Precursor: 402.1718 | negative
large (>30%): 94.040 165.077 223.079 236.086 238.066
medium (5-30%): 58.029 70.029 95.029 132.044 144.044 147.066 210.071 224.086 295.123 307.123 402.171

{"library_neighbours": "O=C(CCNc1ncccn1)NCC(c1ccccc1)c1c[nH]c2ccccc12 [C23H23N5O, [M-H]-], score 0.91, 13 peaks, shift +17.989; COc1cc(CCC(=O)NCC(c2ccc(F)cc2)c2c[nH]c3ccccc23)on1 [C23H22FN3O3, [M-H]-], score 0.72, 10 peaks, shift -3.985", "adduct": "[M-H]-", "candidate_formulas": "C13H28F3N7S2 (-2.2 ppm), C15H26FN7O3S (-2.8 ppm), C15H32ClFN3O4P (-3.0 ppm), C23H22FN5O (-4.4 ppm); 46 CHNOPSFCl formulas within 5 ppm", "formula": "C23H22FN5O", "fragments": "236.086 C16H11FN-; 224.086 C15H11FN-; 223.079 C15H10FN-; 165.077 C7H9N4O-; 147.066 C7H7N4-; 95.029 C6H4F-; 94.040 C4H4N3-; 58.029 C2H4NO-", "smiles": "O=C(CCNc1ncccn1)NCC(c1ccc(F)cc1)c1c[nH]c2ccccc12", "instrument": "Orbitrap ID-X", "collision_energy": "30% (normalized)"}
